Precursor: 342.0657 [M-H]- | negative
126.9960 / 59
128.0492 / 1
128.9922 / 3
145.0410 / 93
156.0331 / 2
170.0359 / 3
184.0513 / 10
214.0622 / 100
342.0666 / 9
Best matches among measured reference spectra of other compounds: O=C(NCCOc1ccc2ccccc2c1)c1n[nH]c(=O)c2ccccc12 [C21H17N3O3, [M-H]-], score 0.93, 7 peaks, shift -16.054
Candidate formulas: C14H17NO7S (+1.2 ppm), C17H14ClN3O3 (+1.8 ppm), C18H17NO2S2 (+8.5 ppm); 94 CHNOPSFCl formulas within 10 ppm
Give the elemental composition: C17H14ClN3O3
Precursor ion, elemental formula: C17H13ClN3O3-
Suggested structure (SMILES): O=C(NCCOc1ccc(Cl)cc1)c1n[nH]c(=O)c2ccccc12
MS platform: Bruker timsTOF Pro 2
Energy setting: stepped 20/40/60 eV
CCS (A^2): 186.2
